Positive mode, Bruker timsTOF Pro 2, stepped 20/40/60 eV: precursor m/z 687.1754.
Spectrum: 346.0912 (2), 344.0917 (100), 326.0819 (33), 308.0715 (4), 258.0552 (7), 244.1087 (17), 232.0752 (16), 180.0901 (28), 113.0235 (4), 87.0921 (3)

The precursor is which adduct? [2M+H]+
What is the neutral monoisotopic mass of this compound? 343.0838
Q: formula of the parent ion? C26H35N6O12S2+
Assign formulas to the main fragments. 232.0752 C8H14N3O3S+, 113.0235 C5H5O3+
m/z 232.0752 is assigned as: C8H14N3O3S+
Formula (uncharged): C13H17N3O6S
How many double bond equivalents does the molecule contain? 7
Groups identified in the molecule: carboxylic acid; amide; sulfonamide; piperazine
Give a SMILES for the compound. O=C(O)C1(C(=O)N2CCN(S(=O)(=O)Cc3ccon3)CC2)CC1
